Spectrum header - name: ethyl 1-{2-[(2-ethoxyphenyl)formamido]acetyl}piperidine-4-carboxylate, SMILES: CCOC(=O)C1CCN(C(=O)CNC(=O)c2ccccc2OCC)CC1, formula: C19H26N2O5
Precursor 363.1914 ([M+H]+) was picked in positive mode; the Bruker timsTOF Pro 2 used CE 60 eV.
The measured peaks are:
65.038	57	C5H5+
77.038	90	C6H5+
84.081	107	C5H10N+
91.054	76	C7H7+
93.034	217	C6H5O+
93.070	81	C7H9+
94.065	28	C6H8N+
103.055	127	C8H7+
112.076	139	C6H10NO+
121.029	999	C7H5O2+
121.065	430	C8H9O+
131.050	188	C9H7O+
149.060	162	C9H9O2+
158.119	36	C8H16NO2+
Collision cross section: 189.8
